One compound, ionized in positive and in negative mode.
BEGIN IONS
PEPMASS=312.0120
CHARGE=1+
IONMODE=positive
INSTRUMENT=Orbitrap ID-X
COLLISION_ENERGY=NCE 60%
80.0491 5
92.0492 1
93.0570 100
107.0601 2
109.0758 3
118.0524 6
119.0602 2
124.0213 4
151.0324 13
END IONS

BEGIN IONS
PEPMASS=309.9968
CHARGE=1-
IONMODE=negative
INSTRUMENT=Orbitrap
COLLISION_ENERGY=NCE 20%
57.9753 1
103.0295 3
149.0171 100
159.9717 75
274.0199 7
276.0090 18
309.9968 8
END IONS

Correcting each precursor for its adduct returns 311.0047 from 312.0120 as [M+H]+; 311.0041 from 309.9968 as [M-H]-.
Formula: C13H11Cl2N3S
Fragments: from the [M+H]+ precursor, 151.0324 C7H7N2S+; 109.0758 C6H9N2+; 93.0570 C6H7N+; 80.0491 C5H6N+
Smiles: S=C(NCc1ccncc1)Nc1ccc(Cl)cc1Cl
